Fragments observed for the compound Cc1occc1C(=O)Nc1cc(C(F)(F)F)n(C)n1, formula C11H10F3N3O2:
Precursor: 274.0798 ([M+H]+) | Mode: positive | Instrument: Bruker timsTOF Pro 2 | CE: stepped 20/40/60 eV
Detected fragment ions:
"m/e","rel. int.","ion"
"83.050","55","C5H7O+"
"91.995","7",""
"102.016","3",""
"104.032","6",""
"109.029","28","C6H5O2+"
"122.027","13",""
"164.044","8","C5H5F3N3+"
"172.033","51",""
"192.039","100","C6H5F3N3O+"
"256.071","26","C11H9F3N3O+"
"274.081","54","C11H11F3N3O2+"
CCS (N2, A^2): 153.6
